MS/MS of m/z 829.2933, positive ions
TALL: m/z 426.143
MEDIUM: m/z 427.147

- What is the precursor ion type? [2M+Na]+
- What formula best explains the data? C23H21N3O4
- Instrument: Bruker timsTOF Pro 2
- Collision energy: 60 eV
- CCS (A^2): 285.0
